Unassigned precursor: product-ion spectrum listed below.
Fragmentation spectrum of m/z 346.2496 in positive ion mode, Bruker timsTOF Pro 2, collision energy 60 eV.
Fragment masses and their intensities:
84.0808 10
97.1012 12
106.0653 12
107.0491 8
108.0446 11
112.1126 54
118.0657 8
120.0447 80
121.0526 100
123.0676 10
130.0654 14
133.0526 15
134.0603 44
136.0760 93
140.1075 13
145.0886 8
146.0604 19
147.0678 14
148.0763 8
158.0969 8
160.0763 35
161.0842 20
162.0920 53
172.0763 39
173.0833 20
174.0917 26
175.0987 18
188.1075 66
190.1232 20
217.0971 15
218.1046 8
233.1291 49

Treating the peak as [M+H]+ leaves a neutral of 346.2496 - 1.0073 = 345.2423 Da.
Tolerance 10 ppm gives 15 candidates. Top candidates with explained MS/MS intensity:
C20H31N3O2 +2.0 ppm, 100%
C15H32ClN7 +4.5 ppm, 86%
C13H28FN9O +6.5 ppm, 51%
Top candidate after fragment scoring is C20H31N3O2 at +2.0 ppm with RDBE 7.
Product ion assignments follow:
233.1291 C13H17N2O2+, loss of C7H15N
188.1075 C12H14NO+, loss of C8H18N2O
162.0920 C10H12NO+, loss of C10H20N2O
136.0760 C8H10NO+, loss of C12H22N2O
121.0526 C7H7NO+, loss of C13H25N2O
120.0447 C7H6NO+, loss of C13H26N2O
112.1126 C7H14N+, loss of C13H18N2O2
Substructure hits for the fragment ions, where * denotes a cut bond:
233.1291 *C(=O)NCC1CCN(c2ccccc2OC)C1
188.1075 *CC1CCN(c2ccccc2OC)C1
121.0526 *N(*)c1ccccc1OC
120.0447 *N(*)c1ccccc1OC
Final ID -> COc1ccccc1N1CCC(CNC(=O)N2CC(C)CC2CC)C1 | C20H31N3O2
